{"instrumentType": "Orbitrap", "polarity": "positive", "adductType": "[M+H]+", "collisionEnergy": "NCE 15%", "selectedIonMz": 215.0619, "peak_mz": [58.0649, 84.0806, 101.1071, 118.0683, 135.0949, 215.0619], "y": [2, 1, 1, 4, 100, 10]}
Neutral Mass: 214.0541
Candidate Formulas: C4H9ClF2N6 (+0.4 ppm), C14H11Cl (-1.4 ppm), C12H7FN2O (+1.8 ppm), C5H15N2O3PS (+2.4 ppm); 6 CHNOPSFCl formulas within 5 ppm
Formula: C5H15N2O3PS
Fragments: 135.0949 C5H15N2S+, 118.0683 C5H12NS+
Name: amifostine
Smiles: C(CNCCCN)SP(=O)(O)O
